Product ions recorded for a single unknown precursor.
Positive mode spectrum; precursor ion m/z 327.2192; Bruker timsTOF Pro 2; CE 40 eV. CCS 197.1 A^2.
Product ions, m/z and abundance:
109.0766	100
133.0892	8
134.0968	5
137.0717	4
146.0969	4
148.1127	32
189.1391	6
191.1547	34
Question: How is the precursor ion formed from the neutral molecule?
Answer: [M+H]+
Question: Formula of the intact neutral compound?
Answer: C19H26N4O
Question: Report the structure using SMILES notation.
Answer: Cc1ccc(C)c(N2CCN(C(=O)Cc3c(C)n[nH]c3C)CC2)c1
